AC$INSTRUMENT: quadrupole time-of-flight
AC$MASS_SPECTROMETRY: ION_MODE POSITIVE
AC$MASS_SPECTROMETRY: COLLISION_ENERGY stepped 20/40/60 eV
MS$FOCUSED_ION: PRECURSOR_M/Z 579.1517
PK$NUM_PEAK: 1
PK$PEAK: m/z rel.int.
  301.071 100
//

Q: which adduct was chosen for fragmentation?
[2M+Na]+
Which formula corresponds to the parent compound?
C12H11FN4O3
